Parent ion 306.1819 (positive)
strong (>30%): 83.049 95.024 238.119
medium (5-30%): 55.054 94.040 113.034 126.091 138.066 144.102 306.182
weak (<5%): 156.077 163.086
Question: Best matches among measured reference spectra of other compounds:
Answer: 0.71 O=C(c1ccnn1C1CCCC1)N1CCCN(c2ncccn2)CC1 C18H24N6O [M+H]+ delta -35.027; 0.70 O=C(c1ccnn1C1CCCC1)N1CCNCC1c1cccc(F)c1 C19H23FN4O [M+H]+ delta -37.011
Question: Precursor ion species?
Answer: [M+H]+
Question: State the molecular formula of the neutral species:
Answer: C16H23N3O3
Question: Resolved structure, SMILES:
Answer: O=C(c1ccnn1C1CCCC1)N1CCOCC12CCOC2
Question: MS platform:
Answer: Orbitrap ID-X, MSn scans merged into one pseudo-MS2
Question: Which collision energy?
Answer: stepped or merged NCE 20/30/40/60
